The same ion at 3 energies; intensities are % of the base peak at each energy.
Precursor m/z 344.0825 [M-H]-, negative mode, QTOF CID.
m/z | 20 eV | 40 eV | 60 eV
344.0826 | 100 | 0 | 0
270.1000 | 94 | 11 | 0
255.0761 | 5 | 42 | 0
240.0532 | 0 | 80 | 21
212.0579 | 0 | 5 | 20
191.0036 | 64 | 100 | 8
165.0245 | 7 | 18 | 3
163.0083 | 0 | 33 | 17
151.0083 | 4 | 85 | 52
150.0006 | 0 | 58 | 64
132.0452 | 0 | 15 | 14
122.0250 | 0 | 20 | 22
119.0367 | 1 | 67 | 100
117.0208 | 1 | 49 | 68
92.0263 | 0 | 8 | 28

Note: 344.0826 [C15H14N5O3S-] is the top peak at low CE, replaced by 119.0367 [C5H3N4-] once the energy is high.
formula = C15H15N5O3S
smiles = COc1ccc(NC(=O)CSc2ncnc3[nH]cnc23)cc1OC
